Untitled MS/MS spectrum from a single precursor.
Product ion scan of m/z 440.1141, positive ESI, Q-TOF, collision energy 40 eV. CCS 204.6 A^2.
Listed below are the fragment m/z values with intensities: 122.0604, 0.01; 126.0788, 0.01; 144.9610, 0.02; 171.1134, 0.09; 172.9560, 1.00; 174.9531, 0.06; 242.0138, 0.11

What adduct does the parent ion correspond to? [M+H]+
What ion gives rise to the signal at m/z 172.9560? C7H3Cl2O+
Q: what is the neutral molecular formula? C20H23Cl2N3O4
Double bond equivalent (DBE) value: 10
Substructures: amide; methoxy; benzene ring; pyrrolidine; aryl chloride
Deduced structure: COCC1(c2noc(C3CCCN3C(=O)c3cc(Cl)cc(Cl)c3)n2)CCOCC1
